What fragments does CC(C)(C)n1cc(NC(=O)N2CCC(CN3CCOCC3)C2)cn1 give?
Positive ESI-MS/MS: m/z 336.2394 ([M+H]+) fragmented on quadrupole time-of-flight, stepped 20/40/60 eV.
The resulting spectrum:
84.081:8 100.076:84 110.036:13 166.098:25 171.150:47 197.129:71 280.177:36 336.240:100
CCS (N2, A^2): 185.4
